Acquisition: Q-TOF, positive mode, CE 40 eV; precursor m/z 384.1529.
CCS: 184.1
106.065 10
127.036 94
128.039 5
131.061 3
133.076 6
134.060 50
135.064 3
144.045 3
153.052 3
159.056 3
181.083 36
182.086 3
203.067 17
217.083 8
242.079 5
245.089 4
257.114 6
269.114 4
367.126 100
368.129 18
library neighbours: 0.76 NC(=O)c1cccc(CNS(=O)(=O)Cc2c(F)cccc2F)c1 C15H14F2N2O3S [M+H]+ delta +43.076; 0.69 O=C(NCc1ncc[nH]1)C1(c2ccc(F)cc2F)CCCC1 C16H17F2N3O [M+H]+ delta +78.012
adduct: [M+H]+
formula: C21H19F2N3O2
smiles: NC(=O)c1cccc(Cc2noc(C3(c4cc(F)cc(F)c4)CCCC3)n2)c1
